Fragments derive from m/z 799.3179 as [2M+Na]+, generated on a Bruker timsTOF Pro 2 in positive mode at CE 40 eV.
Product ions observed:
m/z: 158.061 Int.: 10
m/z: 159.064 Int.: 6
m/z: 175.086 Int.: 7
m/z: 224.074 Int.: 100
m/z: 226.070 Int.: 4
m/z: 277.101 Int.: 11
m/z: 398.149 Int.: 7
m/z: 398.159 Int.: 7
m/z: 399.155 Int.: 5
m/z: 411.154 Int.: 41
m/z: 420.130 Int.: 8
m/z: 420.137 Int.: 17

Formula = C21H20N6O2
Smiles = c1(C(=O)N(C)Cc2nnc[nH]2)cn(-c2ccccc2)nc1-c1ccc(OC)cc1
